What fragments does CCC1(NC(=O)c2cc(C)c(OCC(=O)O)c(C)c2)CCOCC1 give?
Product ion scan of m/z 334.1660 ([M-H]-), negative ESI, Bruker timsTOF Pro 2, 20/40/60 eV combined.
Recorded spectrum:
121.0660	16	C8H9O-
164.0707	12	C9H10NO2-
276.1623	100	C16H22NO3-
